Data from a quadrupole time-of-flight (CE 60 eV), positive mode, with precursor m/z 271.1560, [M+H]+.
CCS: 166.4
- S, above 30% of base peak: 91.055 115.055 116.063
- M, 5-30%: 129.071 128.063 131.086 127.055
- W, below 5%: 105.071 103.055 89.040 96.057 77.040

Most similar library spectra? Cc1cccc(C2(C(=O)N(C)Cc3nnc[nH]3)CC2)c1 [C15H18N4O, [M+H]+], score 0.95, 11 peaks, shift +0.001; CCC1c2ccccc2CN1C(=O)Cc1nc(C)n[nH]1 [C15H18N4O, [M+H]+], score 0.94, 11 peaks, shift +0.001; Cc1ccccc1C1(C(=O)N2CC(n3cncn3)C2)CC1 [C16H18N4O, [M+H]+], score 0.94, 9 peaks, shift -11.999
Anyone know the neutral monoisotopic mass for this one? 270.1481
Which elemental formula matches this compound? C15H18N4O
Precursor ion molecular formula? C15H19N4O+
Elucidated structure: Cc1cccc(C2(C(=O)NC(C)c3nc[nH]n3)CC2)c1
